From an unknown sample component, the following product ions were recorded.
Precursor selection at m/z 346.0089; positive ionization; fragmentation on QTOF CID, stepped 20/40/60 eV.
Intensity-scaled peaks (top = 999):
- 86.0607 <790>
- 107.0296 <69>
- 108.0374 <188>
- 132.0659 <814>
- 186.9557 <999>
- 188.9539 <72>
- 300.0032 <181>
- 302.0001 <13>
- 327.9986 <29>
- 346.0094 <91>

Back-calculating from [M+H]+, 346.0089 - 1.0073 yields a neutral mass of 345.0016 Da.
Allowing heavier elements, C13H13BrFNO4 fits at +1.2 ppm (RDBE 7).
Assign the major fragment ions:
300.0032 C12H12BrFNO2+, loss of formic acid (or H2O + CO) (CH2O2)
186.9557 C7H5BrF+, loss of C6H9NO4
132.0659 C5H10NO3+, loss of C8H4BrFO
108.0374 C7H5F+, loss of C6H9BrNO4
107.0296 C7H4F+, loss of C6H10BrNO4
86.0607 C4H8NO+, loss of C9H6BrFO3
The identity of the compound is C(C(=O)N1CCOCC1C(=O)O)c1ccc(F)c(Br)c1, formula C13H13BrFNO4.
